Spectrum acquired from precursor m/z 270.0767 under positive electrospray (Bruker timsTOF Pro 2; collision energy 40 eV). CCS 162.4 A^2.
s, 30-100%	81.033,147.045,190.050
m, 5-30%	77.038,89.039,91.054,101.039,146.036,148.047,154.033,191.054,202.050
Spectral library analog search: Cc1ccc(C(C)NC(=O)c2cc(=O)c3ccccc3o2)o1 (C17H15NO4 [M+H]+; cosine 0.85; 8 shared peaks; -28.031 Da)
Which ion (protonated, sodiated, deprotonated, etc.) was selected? [M+H]+
Formula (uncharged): C15H11NO4
Q: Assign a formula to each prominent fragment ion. 202.050 C11H8NO3+, 190.050 C10H8NO3+, 147.045 C9H7O2+, 81.033 C5H5O+, 77.038 C6H5+
Telltale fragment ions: 77.038 = phenyl
Rings/DBs: 11
Give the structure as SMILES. O=C(NCc1ccco1)c1cc(=O)c2ccccc2o1
What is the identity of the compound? N-[(furan-2-yl)methyl]-4-oxo-4H-chromene-2-carboxamide
